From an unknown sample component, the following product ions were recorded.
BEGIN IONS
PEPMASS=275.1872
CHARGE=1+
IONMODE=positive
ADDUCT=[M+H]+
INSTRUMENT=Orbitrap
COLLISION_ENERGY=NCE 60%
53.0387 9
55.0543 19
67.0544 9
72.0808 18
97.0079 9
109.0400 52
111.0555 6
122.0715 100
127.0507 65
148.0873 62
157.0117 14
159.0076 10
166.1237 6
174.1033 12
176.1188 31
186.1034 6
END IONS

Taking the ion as [M+H]+, the neutral mass is 275.1872 - 1.0073 = 274.1799 Da.
5 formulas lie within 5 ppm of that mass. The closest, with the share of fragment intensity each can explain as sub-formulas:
C15H22N4O +2.1 ppm, 77%
C12H23FN4O2 -2.1 ppm, 31%
C13H27N2O2P -4.0 ppm, 31%
C14H27ClN2O -4.6 ppm, 13%
The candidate C15H22N4O wins on explained fragment intensity; error +2.1 ppm, RDBE 7.
Fragment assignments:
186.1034 C11H12N3+, loss of C4H11NO
176.1188 C10H14N3+, loss of C5H9NO
174.1033 C10H12N3+, loss of C5H11NO
148.0873 C8H10N3+, loss of C7H13NO
122.0715 C6H8N3+, loss of C9H15NO
72.0808 C4H10N+, loss of C11H13N3O
67.0544 C5H7+, loss of C10H16N4O
55.0543 C4H7+, loss of C11H16N4O
53.0387 C4H5+, loss of C11H18N4O
Cleavage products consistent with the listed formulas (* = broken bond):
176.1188 *C1CCN(c2nccc(C)n2)CC1
174.1033 *C1CCN(c2nccc(C)n2)CC1
72.0808 *N1CCCC1
55.0543 *CCCC*
Correct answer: C1CCCN1C(=O)C1CCN(c2nccc(C)n2)CC1 with formula C15H22N4O
